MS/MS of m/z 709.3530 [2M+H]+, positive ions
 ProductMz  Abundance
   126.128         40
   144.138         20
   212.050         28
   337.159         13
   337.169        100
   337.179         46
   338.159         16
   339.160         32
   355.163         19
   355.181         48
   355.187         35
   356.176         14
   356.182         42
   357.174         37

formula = C16H26N4O3S
rdbe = 6
smiles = O=C(NCC1(O)CCCCCC1)Nc1nnc(C2CCOCC2)s1
instrument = Bruker timsTOF Pro 2
collision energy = 40 eV
ccs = 284.1
